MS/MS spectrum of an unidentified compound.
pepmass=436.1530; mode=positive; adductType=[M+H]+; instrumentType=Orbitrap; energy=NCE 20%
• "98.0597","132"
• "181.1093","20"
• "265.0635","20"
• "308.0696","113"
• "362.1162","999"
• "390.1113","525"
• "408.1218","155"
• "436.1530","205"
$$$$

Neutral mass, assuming [M+H]+: 436.1530 - 1.0073 = 435.1457 Da.
Of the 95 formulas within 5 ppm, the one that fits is C20H25N3O6S (-1.6 ppm, RDBE 10).
Reading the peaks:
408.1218 C18H22N3O6S+, loss of ethylene (C2H4)
390.1113 C18H20N3O5S+, loss of ethanol (C2H6O)
362.1162 C17H20N3O4S+, loss of C3H6O2
308.0696 C13H14N3O4S+, loss of C7H12O2
98.0597 C5H8NO+, loss of C15H18N2O5S
Putative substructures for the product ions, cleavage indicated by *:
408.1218 *OC(=O)C1CCN(S(=O)(=O)c2ccc3onc(C(=O)N4CCCC4)c3c2)CC1
390.1113 *C(=O)C1CCN(S(=O)(=O)c2ccc3onc(C(=O)N4CCCC4)c3c2)CC1
362.1162 *C1CCN(S(=O)(=O)c2ccc3onc(C(=O)N4CCCC4)c3c2)CC1
98.0597 *C(=O)N1CCCC1
The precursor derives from ETHYL 1-{[3-(PYRROLIDINE-1-CARBONYL)-1,2-BENZOXAZOL-5-YL]SULFONYL}PIPERIDINE-4-CARBOXYLATE (C20H25N3O6S), SMILES CCOC(=O)C1CCN(S(=O)(=O)c2ccc3onc(C(=O)N4CCCC4)c3c2)CC1.
